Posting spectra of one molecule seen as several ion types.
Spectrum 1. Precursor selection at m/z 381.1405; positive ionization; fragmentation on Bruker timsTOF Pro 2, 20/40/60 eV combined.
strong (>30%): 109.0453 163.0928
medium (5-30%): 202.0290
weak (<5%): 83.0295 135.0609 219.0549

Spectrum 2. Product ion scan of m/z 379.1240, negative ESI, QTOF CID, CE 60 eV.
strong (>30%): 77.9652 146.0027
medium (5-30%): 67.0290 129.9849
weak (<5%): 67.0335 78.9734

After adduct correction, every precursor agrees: 380.1332 from 381.1405 as [M+H]+; 380.1313 from 379.1240 as [M-H]-.
Q: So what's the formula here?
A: C17H21FN4O3S
Q: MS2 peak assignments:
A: from the [M+H]+ precursor, 219.0549 C6H11N4O3S+; 163.0928 C11H12F+; 109.0453 C7H6F+
Q: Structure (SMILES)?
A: NS(=O)(=O)c1cnn(CCC(=O)NC(c2ccc(F)cc2)C2CCC2)c1
Q: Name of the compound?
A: N-[cyclobutyl(4-fluorophenyl)methyl]-3-(4-sulfamoyl-1H-pyrazol-1-yl)propanamide
